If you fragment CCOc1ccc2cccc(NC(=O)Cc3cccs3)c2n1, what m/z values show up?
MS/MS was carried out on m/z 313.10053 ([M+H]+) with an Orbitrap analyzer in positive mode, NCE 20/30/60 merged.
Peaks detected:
# LARGE (> 30 %)
97.01054 [C5H5S+] 161.07093 [C9H9N2O+] 189.10222 [C11H13N2O+] 313.10065 [C17H17N2O2S+]
# MEDIUM (5–30 %)
183.05541 [C11H7N2O+] 266.05098 [C15H10N2OS+] 267.05889 [C15H11N2OS+] 295.09013 [C17H15N2OS+]
# SMALL (≤ 5 %)
125.00548 [C6H5OS+] 125.04187 143.06039 [C9H7N2+] 285.06936 [C15H13N2O2S+]
